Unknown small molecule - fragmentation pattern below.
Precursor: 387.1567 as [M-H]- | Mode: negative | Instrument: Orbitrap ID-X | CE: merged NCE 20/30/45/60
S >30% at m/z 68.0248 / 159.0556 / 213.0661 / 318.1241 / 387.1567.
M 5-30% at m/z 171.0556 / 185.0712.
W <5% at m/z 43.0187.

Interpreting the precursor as [M-H]- gives M = 387.1567 + 1.0073, i.e. 388.1640 Da.
My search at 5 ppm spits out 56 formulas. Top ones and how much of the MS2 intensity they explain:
C13H24N8O4S -0.4 ppm, 100%
C16H20F4N6O +1.3 ppm, 100%
C13H21F5N6O2 -1.6 ppm, 100%
C21H20N6O2 -2.1 ppm, 100%
C12H28N4O8S +3.1 ppm, 100%
Coverage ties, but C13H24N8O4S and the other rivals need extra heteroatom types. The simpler C21H20N6O2 is right (-2.1 ppm; RDBE 15).
Here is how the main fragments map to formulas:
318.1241 C19H16N3O2-, loss of C2H3N3
213.0661 C12H9N2O2-, loss of C9H10N4
185.0712 C11H9N2O-, loss of C10H10N4O
171.0556 C10H7N2O-, loss of C11H12N4O
159.0556 C9H7N2O-, loss of C12H12N4O
68.0248 C2H2N3-, loss of C19H17N3O2
Substructures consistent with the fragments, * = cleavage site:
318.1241 *Cc1ccc(NC(=O)CCCc2nc(=O)c3ccccc3[nH]2)cc1
213.0661 *C(=O)CCCc1nc(=O)c2ccccc2[nH]1
185.0712 *CCCc1nc(=O)c2ccccc2[nH]1
171.0556 *CCc1nc(=O)c2ccccc2[nH]1
Final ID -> O=C(CCCc1nc(=O)c2ccccc2[nH]1)Nc1ccc(Cn2cncn2)cc1 | C21H20N6O2
